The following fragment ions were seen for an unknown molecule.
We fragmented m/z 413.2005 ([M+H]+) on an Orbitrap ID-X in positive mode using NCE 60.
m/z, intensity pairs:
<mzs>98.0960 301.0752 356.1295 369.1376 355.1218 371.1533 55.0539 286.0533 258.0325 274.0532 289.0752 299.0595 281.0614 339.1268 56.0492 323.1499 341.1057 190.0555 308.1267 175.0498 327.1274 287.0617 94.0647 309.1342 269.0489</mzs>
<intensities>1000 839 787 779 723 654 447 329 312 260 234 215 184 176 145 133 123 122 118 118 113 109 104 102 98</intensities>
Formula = C22H28N4O2S
Rdbe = 11
Groups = methoxy, aniline nitrogen, nitrile, thioether, benzene ring, piperidine, pyrimidine
Smiles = CCCOc1ccc(-c2nc(SC)nc(N3CCC(C)CC3)c2C#N)cc1OC
